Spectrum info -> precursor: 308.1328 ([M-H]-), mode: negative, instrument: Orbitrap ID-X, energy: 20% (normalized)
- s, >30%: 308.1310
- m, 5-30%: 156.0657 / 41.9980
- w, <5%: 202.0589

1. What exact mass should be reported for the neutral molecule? 309.1399
2. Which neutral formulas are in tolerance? C16H23NO3S (+0.7 ppm), C11H24ClN5OS (+3.5 ppm), C11H18F3N5O2 (-3.8 ppm), C9H17F6N5 (+4.1 ppm), C13H21F2NO5 (+4.2 ppm); 13 CHNOPSFCl formulas within 5 ppm
3. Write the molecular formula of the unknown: C16H23NO3S
4. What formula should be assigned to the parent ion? C16H22NO3S-
5. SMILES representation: O=C(NCC1(O)CCOCC1)C1(c2cccs2)CCCC1
